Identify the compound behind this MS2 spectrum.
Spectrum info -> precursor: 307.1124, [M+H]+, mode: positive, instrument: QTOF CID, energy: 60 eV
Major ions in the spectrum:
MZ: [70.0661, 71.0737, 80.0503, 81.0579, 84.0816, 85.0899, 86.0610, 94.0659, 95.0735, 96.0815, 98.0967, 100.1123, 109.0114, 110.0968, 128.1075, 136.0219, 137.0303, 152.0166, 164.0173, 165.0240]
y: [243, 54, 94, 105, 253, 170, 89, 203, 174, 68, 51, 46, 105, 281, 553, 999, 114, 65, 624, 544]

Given [M+H]+, one obtains M = 307.1124 - 1.0073 = 306.1051 Da.
The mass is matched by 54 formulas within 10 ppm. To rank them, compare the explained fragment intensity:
C15H18N2O3S +4.3 ppm, 100%
C10H16F2N6OS -7.6 ppm, 100%
C9H19N6O2PS +7.7 ppm, 100%
C10H13F3N6O2 -0.3 ppm, 94%
Parsimony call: C15H18N2O3S (+4.3 ppm, RDBE 8) beats C10H16F2N6OS, which covers the fragments equally but needs more heteroatom kinds.
The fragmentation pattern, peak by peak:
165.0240 C8H7NOS+, loss of C7H12NO2
164.0173 C8H6NOS+, loss of C7H13NO2
136.0219 C7H6NS+, loss of C8H13NO3
128.1075 C7H14NO+, loss of C8H5NO2S
110.0968 C7H12N+, loss of C8H7NO3S
84.0816 C5H10N+, loss of C10H9NO3S
70.0661 C4H8N+, loss of C11H11NO3S
In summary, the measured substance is CC1CN(C(=O)Cn2ccc(=O)c3sccc32)CC(C)O1, of composition C15H18N2O3S.
